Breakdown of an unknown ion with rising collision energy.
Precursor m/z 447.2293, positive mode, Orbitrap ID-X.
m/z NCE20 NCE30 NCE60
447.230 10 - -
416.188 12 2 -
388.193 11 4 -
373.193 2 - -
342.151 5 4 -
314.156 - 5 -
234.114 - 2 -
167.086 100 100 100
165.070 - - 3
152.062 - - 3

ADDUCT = [M+H]+
FRAGMENTS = 416.188 C26H26NO4+, 388.193 C25H26NO3+, 167.086 C13H11+
FORMULA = C27H30N2O4
NAME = Fumarate hydratase-IN-1
SMILES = CCOC(=O)C12CCCC=C1N(Cc1ccc(-c3ccccc3)cc1)C(=O)C2CC(=O)NC
